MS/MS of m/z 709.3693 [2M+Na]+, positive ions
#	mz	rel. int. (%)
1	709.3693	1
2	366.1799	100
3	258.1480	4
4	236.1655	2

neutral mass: 343.1896
formula: C19H25N3O3
smiles: O=C(CCc1nc(-c2ccoc2)no1)N(CC1CC1)C1CCCCC1
name: N-cyclohexyl-N-(cyclopropylmethyl)-3-[3-(furan-3-yl)-1,2,4-oxadiazol-5-yl]propanamide
instrument: Bruker timsTOF Pro 2
collision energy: stepped 20/40/60 eV
ccs: 260.9
